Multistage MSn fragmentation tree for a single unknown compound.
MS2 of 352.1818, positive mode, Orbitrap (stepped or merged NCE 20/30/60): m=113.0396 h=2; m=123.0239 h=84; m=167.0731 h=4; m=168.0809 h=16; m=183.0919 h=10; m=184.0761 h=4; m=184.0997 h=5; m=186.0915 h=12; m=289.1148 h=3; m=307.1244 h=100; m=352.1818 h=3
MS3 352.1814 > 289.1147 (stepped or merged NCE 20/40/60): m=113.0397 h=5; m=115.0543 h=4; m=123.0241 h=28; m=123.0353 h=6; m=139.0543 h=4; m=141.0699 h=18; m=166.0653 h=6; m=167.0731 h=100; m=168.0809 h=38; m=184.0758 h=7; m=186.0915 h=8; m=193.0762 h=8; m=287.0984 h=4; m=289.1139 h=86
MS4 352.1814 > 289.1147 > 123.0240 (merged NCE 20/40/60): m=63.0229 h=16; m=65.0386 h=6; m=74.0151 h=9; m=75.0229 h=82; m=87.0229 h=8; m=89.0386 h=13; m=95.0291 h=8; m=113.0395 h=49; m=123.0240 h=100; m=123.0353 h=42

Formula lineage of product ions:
C21H23FN3O+ -(C2H9NO)-> C19H14FN2+
1. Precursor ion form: [M+H]+
2. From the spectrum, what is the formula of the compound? C21H22FN3O
3. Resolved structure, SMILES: CN(C)C1CCc2[nH]c3ccc(NC(=O)c4ccc(F)cc4)cc3c2C1
